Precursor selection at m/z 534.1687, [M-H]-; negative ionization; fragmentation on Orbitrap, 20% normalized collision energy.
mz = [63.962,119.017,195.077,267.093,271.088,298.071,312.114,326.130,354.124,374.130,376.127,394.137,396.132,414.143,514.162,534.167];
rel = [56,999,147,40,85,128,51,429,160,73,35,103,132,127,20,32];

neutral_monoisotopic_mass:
535.1764
Formula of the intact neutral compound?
C23H29F4N3O5S
What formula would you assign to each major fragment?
119.017 C4H7O2S-; 63.962 O2S-
Any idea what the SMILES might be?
CCC(NC(=O)C(CS(=O)(=O)CC1CC1)NC(c1ccc(F)cc1)C(F)(F)F)C(=O)C(=O)NC1CC1
